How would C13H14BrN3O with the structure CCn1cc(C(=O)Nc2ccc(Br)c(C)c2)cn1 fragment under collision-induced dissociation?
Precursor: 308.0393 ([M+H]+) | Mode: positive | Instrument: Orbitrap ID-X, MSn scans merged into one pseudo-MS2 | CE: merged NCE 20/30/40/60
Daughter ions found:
msms <- data.frame(mz_array = c(95.024, 123.055, 308.039, 68.013, 97.076, 172.923, 69.045, 116.933, 53.002, 40.018),
  intensity_array = c(100, 62, 40, 10, 6, 5, 4, 3, 2, 2),
  label = c("C4H3N2O+", "C6H7N2O+", "C13H15BrN3O+", NA, "C5H9N2+", NA, "C3H5N2+", NA, NA, NA))
